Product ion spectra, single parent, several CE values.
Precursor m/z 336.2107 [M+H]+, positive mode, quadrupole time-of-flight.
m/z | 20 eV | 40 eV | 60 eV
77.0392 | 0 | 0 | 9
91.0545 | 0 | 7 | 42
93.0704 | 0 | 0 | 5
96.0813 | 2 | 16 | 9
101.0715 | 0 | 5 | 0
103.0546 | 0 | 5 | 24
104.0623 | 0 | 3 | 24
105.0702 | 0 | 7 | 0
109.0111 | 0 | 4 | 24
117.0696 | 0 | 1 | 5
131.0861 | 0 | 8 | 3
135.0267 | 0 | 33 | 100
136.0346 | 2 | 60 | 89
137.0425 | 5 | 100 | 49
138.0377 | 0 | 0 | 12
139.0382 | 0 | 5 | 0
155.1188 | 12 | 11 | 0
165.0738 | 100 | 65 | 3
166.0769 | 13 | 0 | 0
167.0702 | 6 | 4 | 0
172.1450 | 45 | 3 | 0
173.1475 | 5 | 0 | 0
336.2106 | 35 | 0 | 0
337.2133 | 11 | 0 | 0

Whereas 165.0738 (C10H13S+) is the most intense fragment under gentle conditions, 135.0267 (C8H7S+) prevails under harsh ones.
1. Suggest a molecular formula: C18H29N3OS
2. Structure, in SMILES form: CCSc1ccccc1C(C)NC1CCN(CC(=O)NC)CC1
